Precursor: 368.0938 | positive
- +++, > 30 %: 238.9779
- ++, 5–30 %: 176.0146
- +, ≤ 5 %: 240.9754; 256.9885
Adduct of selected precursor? [M+H]+
MolecularFormula: C17H19Cl2N3O2
Which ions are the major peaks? 238.9779 C10H5Cl2N2O+
Candidate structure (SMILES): CCOCC1CCN(C(=O)c2ccn(-c3ccc(Cl)c(Cl)c3)n2)C1
Instrument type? Bruker timsTOF Pro 2
Collision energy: 40 eV
Collision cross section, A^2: 188.7
